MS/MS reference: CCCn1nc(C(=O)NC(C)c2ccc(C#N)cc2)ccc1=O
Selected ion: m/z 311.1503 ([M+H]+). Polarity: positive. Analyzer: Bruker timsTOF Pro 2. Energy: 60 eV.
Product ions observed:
strong (>30%): 103.0546 [C8H7+] 130.0655 [C9H8N+]
medium (5-30%): 77.0386 [C6H5+] 80.0130 [C4H2NO+] 95.0247 [C4H3N2O+] 123.0189 [C5H3N2O2+]
weak (<5%): 102.0468 [C8H6+] 128.0498 [C9H6N+]
